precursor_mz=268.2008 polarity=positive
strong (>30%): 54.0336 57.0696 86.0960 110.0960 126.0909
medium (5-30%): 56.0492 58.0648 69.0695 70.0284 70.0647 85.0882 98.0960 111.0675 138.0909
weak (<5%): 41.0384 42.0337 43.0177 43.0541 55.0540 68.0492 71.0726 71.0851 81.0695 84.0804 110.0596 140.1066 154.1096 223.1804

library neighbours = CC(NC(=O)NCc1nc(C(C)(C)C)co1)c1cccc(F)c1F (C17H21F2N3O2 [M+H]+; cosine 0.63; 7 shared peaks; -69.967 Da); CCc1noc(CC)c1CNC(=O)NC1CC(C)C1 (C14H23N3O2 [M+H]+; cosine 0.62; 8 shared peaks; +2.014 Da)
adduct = [M+H]+
candidate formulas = C9H26ClN7 (-1.1 ppm), C7H22FN9O (+1.5 ppm), C14H25N3O2 (-4.3 ppm), C12H24F3N3 (+4.8 ppm)
formula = C14H25N3O2
precursor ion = C14H26N3O2+
diagnostic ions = 57.0696 = butyl cation
smiles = CC(C)C(C)(NCc1nc(C(C)(C)C)co1)C(N)=O
instrument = Orbitrap ID-X
collision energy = 60% (normalized)
